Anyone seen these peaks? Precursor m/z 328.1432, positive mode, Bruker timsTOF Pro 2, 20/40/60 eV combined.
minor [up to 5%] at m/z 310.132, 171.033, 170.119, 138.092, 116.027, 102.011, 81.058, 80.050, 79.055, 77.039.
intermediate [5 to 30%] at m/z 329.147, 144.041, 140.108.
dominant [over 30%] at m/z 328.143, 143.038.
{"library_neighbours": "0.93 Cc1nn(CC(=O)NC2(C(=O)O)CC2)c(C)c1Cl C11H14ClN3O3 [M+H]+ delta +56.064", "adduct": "[M+H]+", "formula": "C15H22ClN3O3", "smiles": "O=C(Cn1nc(C)c(Cl)c1C)N1CCCCC1CCC(=O)O"}
